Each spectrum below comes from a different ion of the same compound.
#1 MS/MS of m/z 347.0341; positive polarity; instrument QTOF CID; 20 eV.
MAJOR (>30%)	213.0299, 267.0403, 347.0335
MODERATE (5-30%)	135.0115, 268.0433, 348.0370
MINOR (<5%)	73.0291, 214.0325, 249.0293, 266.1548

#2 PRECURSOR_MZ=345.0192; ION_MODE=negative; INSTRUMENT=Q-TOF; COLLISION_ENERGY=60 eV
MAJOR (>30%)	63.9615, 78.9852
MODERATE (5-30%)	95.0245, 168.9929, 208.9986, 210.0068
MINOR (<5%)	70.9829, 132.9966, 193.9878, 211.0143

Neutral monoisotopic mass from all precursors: 346.0268 from 347.0341 as [M+H]+; 346.0265 from 345.0192 as [M-H]-.
formula	C13H12F2N2O3S2
fragments	from the [M+H]+ precursor, 267.0403 C12H9F2N2OS+, 135.0115 C4H7O3S+
smiles	c1cc(-c2csc(NC(=O)CCS(C)(=O)=O)n2)cc(F)c1F
